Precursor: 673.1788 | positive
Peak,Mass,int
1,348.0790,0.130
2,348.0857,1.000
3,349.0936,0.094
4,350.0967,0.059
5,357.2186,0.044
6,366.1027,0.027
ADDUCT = [2M+Na]+
NEUTRAL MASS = 325.0950
FORMULA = C18H15NO5
PRECURSOR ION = C36H30N2NaO10+
GROUPS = carboxylic acid, amide, benzene ring
SMILES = O=C(O)c1ccc2c(c1)CCN2C(=O)c1ccc2c(c1)OCCO2
INSTRUMENT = Bruker timsTOF Pro 2
COLLISION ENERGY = 20 eV
CCS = 263.1
